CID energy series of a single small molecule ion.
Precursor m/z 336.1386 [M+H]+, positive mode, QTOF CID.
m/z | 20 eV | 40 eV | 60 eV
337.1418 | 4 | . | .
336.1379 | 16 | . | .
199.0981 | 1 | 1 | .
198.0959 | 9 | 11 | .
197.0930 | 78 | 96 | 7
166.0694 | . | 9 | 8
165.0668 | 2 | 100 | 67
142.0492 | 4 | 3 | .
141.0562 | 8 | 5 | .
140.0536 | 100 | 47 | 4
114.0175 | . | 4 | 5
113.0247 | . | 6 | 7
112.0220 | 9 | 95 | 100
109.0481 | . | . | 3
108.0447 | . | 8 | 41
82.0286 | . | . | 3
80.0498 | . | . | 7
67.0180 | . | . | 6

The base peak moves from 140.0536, C7H10NS+, at the lowest energy to 112.0220, C5H6NS+, at the highest.
- Peak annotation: 197.0930 C9H13N2O3+; 165.0668 C8H9N2O2+; 140.0536 C7H10NS+; 112.0220 C5H6NS+; 108.0447 C6H6NO+
- Composition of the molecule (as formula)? C16H21N3O3S
- Name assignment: methyl 4-(2-cyclobutyl-1,3-thiazol-5-yl)-1,3,6-trimethyl-2-oxo-1,2,3,4-tetrahydropyrimidine-5-carboxylate
- Proposed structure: COC(=O)C1=C(C)N(C)C(=O)N(C)C1c1cnc(C2CCC2)s1
